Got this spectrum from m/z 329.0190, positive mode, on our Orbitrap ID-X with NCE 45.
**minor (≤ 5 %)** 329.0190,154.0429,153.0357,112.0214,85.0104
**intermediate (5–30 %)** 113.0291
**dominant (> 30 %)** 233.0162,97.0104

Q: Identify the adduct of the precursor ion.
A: [M+H]+
Q: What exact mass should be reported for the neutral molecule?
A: 328.0122
Q: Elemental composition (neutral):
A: C11H12N4O2S3
Q: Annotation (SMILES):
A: Cc1nn2c(S(=O)(=O)NCc3cccs3)c(C)nc2s1
Q: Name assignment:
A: 2,6-DIMETHYL-N-[(THIOPHEN-2-YL)METHYL]IMIDAZO[2,1-B][1,3,4]THIADIAZOLE-5-SULFONAMIDE
